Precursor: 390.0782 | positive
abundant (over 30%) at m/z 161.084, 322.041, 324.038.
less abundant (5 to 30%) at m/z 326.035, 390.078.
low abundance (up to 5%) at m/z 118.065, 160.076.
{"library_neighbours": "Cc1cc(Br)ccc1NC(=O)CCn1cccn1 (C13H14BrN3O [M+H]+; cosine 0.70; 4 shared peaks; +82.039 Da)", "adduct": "[M+H]+", "neutral_mass": "389.0698", "formula": "C19H17Cl2N3O2", "fragments": "322.041 C16H14Cl2NO2+, 160.076 C10H10NO+", "rdbe": "12", "smiles": "O=C(COc1ccc(Cl)cc1Cl)NCc1ccc(Cn2cccn2)cc1", "instrument": "Bruker timsTOF Pro 2", "collision_energy": "20 eV", "ccs": "190.0"}
